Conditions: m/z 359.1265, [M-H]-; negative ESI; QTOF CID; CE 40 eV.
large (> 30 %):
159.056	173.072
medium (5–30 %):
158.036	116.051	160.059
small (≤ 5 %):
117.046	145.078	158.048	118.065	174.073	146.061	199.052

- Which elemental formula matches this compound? C19H16N6O2
- Key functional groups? amide, benzene ring, pyrimidine
- Which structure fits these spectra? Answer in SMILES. Cc1cccc2c(=O)n(CC(=O)Nc3ccc(-n4cncn4)cc3)cnc12
